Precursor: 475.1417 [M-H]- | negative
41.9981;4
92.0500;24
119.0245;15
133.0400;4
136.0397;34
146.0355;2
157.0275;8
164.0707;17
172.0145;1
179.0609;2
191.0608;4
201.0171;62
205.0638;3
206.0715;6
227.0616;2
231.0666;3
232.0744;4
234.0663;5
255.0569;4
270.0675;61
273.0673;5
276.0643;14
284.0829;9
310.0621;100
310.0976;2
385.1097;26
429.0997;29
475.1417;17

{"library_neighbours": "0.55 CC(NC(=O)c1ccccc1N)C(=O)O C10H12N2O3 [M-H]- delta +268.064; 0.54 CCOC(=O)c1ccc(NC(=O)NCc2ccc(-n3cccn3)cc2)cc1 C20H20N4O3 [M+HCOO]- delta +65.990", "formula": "C25H21FN4O5", "precursor_ion": "C25H20FN4O5-", "fragments": "429.0997 C23H14FN4O4-, 234.0663 C14H8N3O-, 206.0715 C13H8N3-, 201.0171 C9H3N3O3-, 164.0707 C9H10NO2-, 136.0397 C7H6NO2-, 92.0500 C6H6N-, 41.9981 CNO-", "rdbe": "17", "smiles": "CCOC(=O)c1ccccc1NC(=O)Cn1c(=O)n(Cc2ccc(F)cc2)c(=O)c2ncccc21", "instrument": "Orbitrap ID-X", "collision_energy": "NCE 20/30/60 merged"}
